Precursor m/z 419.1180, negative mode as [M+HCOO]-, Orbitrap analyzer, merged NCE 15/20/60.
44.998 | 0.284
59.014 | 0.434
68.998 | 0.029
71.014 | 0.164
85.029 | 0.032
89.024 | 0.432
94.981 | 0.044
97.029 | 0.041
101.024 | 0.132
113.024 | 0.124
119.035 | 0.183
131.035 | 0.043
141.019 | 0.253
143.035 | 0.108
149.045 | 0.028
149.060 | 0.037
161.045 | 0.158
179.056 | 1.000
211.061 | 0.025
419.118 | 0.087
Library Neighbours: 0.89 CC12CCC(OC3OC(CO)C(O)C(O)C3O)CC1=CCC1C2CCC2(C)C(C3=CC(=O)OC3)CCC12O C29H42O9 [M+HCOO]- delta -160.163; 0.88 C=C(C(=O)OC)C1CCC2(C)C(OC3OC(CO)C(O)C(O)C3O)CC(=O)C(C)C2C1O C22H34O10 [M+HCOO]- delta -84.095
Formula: C16H22O10
Precursor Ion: C17H23O12-
Fragments: 179.056 C6H11O6-, 89.024 C3H5O3-, 59.014 C2H3O2-
Diagnostic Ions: 113.024 = hexuronic-acid or hexose ring fragment, 59.014 = acetate or sugar cross-ring ion
Rdbe: 6
Class: Organic oxygen compounds > Organooxygen compounds > Carbohydrates and carbohydrate conjugates
Np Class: Terpenoids; Monoterpenoids
Smiles: C1CC2(O)C(=COC(OC3OC(CO)C(O)C(O)C3O)C2C=C)C(=O)O1
Name: Swertiamarin
Reported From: Swertia japonica, Gentiana lutea, Centaurium erythraea, Swertia pseudochinensis and others
